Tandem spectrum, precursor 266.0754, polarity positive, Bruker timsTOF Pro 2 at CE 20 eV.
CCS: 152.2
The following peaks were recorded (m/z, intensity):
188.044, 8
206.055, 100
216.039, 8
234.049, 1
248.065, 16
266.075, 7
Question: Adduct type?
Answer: [M+H]+
Question: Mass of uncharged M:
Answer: 265.0674
Question: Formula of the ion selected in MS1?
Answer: C9H11F3N3O3+
Question: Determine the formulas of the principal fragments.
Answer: 248.065 C9H9F3N3O2+; 216.039 C8H5F3N3O+; 206.055 C7H7F3N3O+; 188.044 C7H5F3N3+
Question: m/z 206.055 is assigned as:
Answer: C7H7F3N3O+
Question: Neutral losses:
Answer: H2O (water) to 248.065
Question: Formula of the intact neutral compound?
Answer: C9H10F3N3O3
Question: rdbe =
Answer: 5
Question: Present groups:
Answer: ester, alcohol, methoxy, pyrimidine, trifluoromethyl
Question: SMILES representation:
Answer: COC(=O)C(CO)Nc1nccc(C(F)(F)F)n1
